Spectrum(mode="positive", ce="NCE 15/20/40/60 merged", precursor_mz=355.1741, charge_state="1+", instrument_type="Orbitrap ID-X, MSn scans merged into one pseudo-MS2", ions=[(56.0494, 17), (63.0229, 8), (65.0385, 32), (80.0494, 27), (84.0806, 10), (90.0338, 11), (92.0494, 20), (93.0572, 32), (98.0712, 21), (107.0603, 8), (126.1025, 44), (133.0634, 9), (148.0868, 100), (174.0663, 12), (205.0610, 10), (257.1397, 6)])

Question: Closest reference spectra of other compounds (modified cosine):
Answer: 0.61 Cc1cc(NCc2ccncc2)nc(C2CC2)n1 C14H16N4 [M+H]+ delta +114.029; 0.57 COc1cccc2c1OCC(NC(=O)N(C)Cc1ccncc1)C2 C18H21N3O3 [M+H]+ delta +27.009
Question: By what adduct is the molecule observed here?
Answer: [M+H]+
Question: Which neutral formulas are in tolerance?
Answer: C15H18N10O (+0.9 ppm), C16H32Cl2N2S (+1.4 ppm), C14H31ClN4S2 (-2.9 ppm), C11H26N6O5S (-4.8 ppm); 29 CHNOPSFCl formulas within 5 ppm
Question: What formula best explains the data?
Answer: C15H18N10O
Question: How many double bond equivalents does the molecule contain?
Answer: 12
Question: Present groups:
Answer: urea, benzene ring
Question: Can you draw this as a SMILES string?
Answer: Cc1nnnn1-c1cccc(NC(=O)NC2CCc3nnnn3CC2)c1
